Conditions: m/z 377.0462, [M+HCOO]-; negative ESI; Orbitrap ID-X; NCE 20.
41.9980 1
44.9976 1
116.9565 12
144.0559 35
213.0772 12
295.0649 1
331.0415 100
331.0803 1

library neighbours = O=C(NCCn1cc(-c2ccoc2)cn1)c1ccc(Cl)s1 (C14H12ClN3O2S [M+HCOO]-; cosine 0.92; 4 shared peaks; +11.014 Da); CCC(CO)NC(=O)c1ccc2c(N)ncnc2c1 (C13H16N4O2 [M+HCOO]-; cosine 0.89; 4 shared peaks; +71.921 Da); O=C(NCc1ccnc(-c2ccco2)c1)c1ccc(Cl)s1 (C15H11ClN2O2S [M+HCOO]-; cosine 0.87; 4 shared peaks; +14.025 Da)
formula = C15H13ClN4OS
fragments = 331.0415 C15H12ClN4OS-, 213.0772 C11H9N4O-, 144.0559 C8H6N3-, 116.9565 C4H2ClS-
smiles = O=C(NCCn1ccc(-c2ccncc2)n1)c1ccc(Cl)s1
